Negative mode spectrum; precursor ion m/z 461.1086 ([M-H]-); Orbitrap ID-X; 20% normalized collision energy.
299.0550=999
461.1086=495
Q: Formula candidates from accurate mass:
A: C35H14N2 (+0.4 ppm), C22H22O11 (-0.7 ppm), C20H25Cl2F5O2 (+1.5 ppm), C15H27F5O6S2 (-2.3 ppm), C15H20ClFN8O6 (-4.2 ppm); 181 CHNOPSFCl formulas within 5 ppm
Q: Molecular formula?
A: C22H22O11
Q: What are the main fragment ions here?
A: 299.0550 C16H11O6-
Q: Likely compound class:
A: Phenylpropanoids and polyketides > Isoflavonoids
Q: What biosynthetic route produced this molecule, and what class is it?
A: Shikimates and Phenylpropanoids / Isoflavonoids
Q: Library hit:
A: Tectoridin
Q: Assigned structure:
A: c1(-c2coc3cc(OC4OC(CO)C(O)C(O)C4O)c(OC)c(O)c3c2=O)ccc(O)cc1
